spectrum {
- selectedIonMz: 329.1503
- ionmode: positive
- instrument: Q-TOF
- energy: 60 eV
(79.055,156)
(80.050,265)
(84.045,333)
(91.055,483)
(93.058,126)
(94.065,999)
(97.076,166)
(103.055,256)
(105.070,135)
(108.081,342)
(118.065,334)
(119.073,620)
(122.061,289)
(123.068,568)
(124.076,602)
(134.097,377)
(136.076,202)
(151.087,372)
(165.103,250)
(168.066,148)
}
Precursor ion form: [M+H]+
Which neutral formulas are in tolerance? C13H23F3N2O2S (-0.6 ppm), C18H20N2O4 (+2.2 ppm), C11H25FN4O2S2 (+8.3 ppm), C15H21F5O2 (-9.6 ppm), C16H19F3N2O2 (+9.6 ppm); 50 CHNOPSFCl formulas within 10 ppm
Molecular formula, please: C18H20N2O4
Best-matching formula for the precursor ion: C18H21N2O4+
Substructures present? carboxylic acid, amide, benzene ring
Common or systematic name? 2-[1-(2-cyclopropyl-4-methyl-1,3-oxazol-5-yl)-N-methylformamido]-3-phenylpropanoic acid
SMILES: Cc1nc(C2CC2)oc1C(=O)N(C)C(Cc1ccccc1)C(=O)O
